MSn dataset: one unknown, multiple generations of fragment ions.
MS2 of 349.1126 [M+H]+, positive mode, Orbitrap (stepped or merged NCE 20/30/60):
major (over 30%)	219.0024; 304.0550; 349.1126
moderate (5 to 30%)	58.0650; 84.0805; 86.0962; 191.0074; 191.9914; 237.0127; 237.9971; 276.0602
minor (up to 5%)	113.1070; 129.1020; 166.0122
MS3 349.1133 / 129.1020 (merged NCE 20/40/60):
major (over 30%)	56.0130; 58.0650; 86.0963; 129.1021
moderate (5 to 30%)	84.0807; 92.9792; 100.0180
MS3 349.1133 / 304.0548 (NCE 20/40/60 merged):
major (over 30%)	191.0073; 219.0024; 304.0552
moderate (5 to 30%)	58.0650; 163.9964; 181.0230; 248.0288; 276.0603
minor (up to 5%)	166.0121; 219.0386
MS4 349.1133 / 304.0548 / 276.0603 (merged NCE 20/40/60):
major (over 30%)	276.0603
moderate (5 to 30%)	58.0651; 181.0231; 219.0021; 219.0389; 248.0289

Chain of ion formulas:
C16H18FN4O2S+, minus C10H5FN2OS gives C6H13N2O+
C16H18FN4O2S+, minus C2H7N gives C14H11FN3O2S+, minus CO gives C13H11FN3OS+
Formula	C16H17FN4O2S
Smiles	CN(C)CCCN(C(=O)c1ccno1)c1nc2ccc(F)cc2s1
